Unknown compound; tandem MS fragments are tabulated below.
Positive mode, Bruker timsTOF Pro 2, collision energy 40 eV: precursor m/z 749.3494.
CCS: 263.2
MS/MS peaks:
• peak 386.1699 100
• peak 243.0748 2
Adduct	[2M+Na]+
Neutral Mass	363.1794
Precursor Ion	C36H50N6NaO10+
Formula	C18H25N3O5
Rdbe	8
Groups	carboxylic acid, amide, methoxy, urea, benzene ring, piperidine
Smiles	COCC(=O)Nc1cccc(CNC(=O)N2CCC(C(=O)O)C(C)C2)c1
Name	1-({[3-(2-methoxyacetamido)phenyl]methyl}carbamoyl)-3-methylpiperidine-4-carboxylic acid
